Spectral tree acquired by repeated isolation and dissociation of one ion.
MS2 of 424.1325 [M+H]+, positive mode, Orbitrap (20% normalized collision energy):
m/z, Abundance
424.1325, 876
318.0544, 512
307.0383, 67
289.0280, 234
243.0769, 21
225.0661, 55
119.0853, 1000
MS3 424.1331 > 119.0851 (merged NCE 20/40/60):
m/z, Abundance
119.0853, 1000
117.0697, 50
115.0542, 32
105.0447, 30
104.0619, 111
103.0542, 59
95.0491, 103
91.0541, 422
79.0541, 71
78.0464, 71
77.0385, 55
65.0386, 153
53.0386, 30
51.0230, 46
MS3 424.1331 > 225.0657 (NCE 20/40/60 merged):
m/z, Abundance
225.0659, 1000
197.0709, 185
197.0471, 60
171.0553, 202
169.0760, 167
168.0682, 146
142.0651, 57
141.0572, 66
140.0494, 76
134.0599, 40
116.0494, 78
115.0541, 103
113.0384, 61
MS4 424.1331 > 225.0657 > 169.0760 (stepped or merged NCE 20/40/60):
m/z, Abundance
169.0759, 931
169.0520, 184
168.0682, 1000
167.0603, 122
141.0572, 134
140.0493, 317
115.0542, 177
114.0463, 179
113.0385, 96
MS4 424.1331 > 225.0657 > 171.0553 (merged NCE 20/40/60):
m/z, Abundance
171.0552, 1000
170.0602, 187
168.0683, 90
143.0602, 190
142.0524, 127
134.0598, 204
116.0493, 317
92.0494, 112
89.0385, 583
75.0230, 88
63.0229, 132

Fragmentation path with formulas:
C22H22N3O4S+ -(C13H11N3O4S)-> C9H11+
C22H22N3O4S+ -(C9H13NO2S)-> C13H9N2O2+ -(C2O2)-> C11H9N2+
C22H22N3O4S+ -(C9H13NO2S)-> C13H9N2O2+ -(C3H2O)-> C10H7N2O+
1. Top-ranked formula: C22H21N3O4S
2. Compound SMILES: Cc1ccc(CNS(=O)(=O)c2ccc3c(c2)C(=O)N(C)c2ncccc2O3)cc1C
